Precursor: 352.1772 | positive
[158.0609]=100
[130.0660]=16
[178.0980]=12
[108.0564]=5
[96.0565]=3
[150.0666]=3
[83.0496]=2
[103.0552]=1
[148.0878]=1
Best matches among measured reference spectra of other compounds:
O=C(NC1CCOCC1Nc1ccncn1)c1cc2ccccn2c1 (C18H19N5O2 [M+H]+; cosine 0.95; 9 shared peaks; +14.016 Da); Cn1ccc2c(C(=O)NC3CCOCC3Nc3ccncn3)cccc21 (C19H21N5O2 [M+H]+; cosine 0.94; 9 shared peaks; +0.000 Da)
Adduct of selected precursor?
[M+H]+
Formula:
C19H21N5O2
How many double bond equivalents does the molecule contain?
12
Translate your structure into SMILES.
Cn1ccc2ccc(C(=O)NC3CCOCC3Nc3ccncn3)cc21
MS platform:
Bruker timsTOF Pro 2
Collision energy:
40 eV
CCS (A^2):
194.1
